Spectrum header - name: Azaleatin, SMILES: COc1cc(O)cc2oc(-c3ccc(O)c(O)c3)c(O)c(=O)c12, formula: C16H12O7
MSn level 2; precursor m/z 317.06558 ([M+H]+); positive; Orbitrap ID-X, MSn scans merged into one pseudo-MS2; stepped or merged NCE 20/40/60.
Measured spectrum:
Intense: 317.06553 [C16H13O7+] 301.03431 [C15H9O7+] 302.04215 [C15H10O7+]
Moderate: 228.04177 274.04731 [C14H10O6+] 229.04963 137.02320 115.05415 81.03337 [C5H5O+]
Faint: 200.04672 193.01312 [C9H5O5+] 273.03953 [C14H9O6+]
